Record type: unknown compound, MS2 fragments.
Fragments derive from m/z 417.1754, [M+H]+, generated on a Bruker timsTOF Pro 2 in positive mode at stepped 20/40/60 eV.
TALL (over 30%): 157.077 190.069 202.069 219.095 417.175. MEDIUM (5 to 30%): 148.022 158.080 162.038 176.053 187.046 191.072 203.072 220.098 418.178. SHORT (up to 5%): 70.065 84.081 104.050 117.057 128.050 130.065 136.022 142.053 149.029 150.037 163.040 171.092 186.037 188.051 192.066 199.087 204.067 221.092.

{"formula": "C24H24N4OS", "smiles": "O=C(CCc1cnn(-c2ccccc2)c1)N1CCCC(c2nc3ccccc3s2)C1", "name": "1-[3-(1,3-benzothiazol-2-yl)piperidin-1-yl]-3-(1-phenyl-1H-pyrazol-4-yl)propan-1-one"}
